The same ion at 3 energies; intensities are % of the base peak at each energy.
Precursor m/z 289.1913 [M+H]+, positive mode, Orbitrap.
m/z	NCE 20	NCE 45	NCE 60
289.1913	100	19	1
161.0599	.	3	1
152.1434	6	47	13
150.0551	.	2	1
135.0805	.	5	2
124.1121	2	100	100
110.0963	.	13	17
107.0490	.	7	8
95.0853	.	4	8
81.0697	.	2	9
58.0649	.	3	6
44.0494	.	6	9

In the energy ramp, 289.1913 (C17H25N2O2+) starts as the base peak and 124.1121 (C8H14N+) ends as it.
fragments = 152.1434 C10H18N+, 124.1121 C8H14N+, 110.0963 C7H12N+
formula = C17H24N2O2
smiles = NC(=O)c1ccc(OCCCN2CC3CCCC3C2)cc1
